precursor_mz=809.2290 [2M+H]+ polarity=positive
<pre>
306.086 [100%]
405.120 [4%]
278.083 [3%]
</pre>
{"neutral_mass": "404.1096", "formula": "C19H15F3N4O3", "instrument": "Bruker timsTOF Pro 2", "collision_energy": "40 eV", "ccs": "261.4"}
